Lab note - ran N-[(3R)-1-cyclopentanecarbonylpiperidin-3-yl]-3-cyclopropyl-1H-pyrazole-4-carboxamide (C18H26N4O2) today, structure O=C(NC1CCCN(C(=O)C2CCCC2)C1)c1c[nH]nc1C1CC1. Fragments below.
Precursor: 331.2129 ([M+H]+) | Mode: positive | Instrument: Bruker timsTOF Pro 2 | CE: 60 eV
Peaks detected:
# abundant (> 30 %)
80.0496 [C5H6N+] / 84.0809 [C5H10N+] / 107.0607 [C6H7N2+]
# less abundant (5–30 %)
69.0700 [C5H9+] / 135.0557 [C7H7N2O+]
# low abundance (≤ 5 %)
68.0133 [C3H2NO+] / 81.0448 [C4H5N2+] / 90.0338 [C6H4N+] / 92.0363 [C5H4N2+] / 101.1074 [C5H13N2+] / 108.0447 [C6H6NO+]
Collision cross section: 180.0
